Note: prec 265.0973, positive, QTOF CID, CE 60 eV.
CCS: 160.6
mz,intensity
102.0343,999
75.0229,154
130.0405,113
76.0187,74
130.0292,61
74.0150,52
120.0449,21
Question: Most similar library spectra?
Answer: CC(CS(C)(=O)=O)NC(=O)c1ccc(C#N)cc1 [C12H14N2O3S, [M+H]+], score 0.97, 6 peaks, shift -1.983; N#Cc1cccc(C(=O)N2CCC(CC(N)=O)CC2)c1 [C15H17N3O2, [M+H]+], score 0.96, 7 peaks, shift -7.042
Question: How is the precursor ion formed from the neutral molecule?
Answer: [M+H]+
Question: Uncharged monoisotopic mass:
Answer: 264.0899
Question: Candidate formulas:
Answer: C16H12N2O2 (+0.6 ppm), C10H17ClF4O (-1.4 ppm), C8H17ClN6S (-9.0 ppm); 25 CHNOPSFCl formulas within 10 ppm
Question: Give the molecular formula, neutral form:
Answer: C16H12N2O2
Question: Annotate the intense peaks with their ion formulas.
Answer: 130.0405 C9H6O+; 130.0292 C8H4NO+; 102.0343 C7H4N+; 76.0187 C5H2N+; 75.0229 C6H3+; 74.0150 C6H2+
Question: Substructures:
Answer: amide, nitrile, benzene ring
Question: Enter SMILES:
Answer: N#Cc1cccc(C(=O)N2CCOc3ccccc32)c1
